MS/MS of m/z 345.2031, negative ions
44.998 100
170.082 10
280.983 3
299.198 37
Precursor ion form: [M+HCOO]-
Molecule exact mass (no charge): 300.2049
Neutral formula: C15H28N2O4
Which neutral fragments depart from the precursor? CH2O2 (formic acid from the adduct) to 299.198
Structural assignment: CC(C)C1CN(C(=O)NCCC2(O)CCOCC2)CCO1
Which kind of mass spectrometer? Orbitrap ID-X
CE: NCE 20%
